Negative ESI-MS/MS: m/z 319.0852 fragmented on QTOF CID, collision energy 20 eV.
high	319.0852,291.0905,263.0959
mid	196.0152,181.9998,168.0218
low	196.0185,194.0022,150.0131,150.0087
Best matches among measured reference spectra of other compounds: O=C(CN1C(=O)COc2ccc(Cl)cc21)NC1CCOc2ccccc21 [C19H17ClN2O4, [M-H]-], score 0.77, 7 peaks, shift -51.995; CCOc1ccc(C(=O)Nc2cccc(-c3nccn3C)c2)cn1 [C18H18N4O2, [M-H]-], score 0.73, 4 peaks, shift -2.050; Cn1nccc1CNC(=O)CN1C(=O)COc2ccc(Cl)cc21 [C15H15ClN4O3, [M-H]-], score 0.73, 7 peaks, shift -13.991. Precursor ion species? [M-H]-. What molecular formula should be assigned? C16H17ClN2O3. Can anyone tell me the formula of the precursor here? C16H16ClN2O3-. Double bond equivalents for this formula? 9. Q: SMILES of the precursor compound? O=C(CN1C(=O)COc2ccc(Cl)cc21)NC1CC2CC2C1.
